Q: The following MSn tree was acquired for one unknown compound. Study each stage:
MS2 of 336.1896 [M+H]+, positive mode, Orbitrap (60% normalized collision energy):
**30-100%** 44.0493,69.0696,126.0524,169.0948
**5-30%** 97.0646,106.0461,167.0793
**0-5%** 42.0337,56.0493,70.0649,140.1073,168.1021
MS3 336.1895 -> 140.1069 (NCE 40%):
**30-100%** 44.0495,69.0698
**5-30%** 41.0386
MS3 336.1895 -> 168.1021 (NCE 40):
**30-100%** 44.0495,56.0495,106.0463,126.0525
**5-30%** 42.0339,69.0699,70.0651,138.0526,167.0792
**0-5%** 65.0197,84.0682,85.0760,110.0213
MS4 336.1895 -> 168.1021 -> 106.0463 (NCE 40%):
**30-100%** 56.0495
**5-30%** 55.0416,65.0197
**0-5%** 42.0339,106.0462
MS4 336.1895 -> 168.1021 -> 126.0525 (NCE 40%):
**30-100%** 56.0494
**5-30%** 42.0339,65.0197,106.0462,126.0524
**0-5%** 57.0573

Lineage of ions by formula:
C15H25F3N3O2+ -(C7H11F3N2O)-> C8H14NO+
C15H25F3N3O2+ -(C6H11F3N2)-> C9H14NO2+
What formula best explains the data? C15H24F3N3O2
In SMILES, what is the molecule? CC(NC(=O)C1CCCC1)C(=O)N1CCN(CC(F)(F)F)CC1
